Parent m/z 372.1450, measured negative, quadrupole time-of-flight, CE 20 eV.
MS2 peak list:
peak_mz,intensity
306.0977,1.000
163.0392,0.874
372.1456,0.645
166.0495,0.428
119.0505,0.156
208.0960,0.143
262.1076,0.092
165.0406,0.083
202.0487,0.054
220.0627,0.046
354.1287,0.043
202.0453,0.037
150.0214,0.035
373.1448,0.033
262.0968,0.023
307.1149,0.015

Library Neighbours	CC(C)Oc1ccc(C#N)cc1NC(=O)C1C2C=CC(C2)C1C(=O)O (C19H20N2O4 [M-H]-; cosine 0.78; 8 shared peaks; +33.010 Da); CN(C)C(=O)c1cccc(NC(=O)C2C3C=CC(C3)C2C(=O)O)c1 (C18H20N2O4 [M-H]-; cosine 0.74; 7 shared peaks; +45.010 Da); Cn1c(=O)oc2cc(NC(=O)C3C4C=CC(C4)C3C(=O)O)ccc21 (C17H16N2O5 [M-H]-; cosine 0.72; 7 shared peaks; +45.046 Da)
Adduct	[M-H]-
Candidate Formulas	C16H27F4NS2 (+0.5 ppm), C20H23NO6 (-0.7 ppm), C14H24FN7S2 (+1.1 ppm), C14H24N5O5P (+2.1 ppm), C8H20F5N7O4 (+6.9 ppm); 78 CHNOPSFCl formulas within 10 ppm
Formula	C20H23NO6
Smiles	COC(=O)c1ccc(OC(C)C)c(NC(=O)C2C3C=CC(C3)C2C(=O)O)c1
